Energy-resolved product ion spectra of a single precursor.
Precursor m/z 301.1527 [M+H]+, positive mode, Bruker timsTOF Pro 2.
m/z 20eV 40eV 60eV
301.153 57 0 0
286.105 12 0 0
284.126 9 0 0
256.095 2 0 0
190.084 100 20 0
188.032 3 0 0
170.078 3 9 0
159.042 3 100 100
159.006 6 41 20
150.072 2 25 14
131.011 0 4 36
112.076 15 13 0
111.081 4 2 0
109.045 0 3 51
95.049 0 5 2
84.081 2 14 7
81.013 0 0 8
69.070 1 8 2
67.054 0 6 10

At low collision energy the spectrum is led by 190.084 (C9H11F3N+); at high energy, 159.042 (C8H6F3+) takes over.
Provide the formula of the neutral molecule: C15H19F3N2O. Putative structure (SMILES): CN(Cc1ccccc1C(F)(F)F)C(=O)C1CCCC1N.
